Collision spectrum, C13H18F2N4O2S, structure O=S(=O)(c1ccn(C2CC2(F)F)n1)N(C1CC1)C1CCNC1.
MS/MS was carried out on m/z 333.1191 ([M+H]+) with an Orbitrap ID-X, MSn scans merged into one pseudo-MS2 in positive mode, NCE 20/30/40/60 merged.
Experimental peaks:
52.018 142 C3H2N+
68.049 348 C4H6N+
69.057 546 C4H7N+
70.065 999 C4H8N+
79.029 196 C4H3N2+
82.065 148 C5H8N+
83.060 124 C4H7N2+
111.091 177 C6H11N2+
125.107 373 C7H13N2+
126.115 123 C7H14N2+
225.014 260
333.119 926 C13H19F2N4O2S+
